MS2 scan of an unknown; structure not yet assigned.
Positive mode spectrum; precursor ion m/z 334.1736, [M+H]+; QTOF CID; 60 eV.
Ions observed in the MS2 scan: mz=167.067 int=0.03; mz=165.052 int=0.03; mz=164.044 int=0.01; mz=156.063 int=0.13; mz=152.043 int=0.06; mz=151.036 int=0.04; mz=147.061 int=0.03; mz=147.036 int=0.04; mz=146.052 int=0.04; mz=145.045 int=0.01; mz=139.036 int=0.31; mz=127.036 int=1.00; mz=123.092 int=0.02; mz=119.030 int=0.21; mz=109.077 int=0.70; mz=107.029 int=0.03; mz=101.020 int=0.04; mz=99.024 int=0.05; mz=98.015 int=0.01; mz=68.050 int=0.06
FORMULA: C18H21F2N3O
SMILES: Cc1n[nH]c(C)c1CCC(=O)NC1(c2ccc(F)cc2F)CCC1
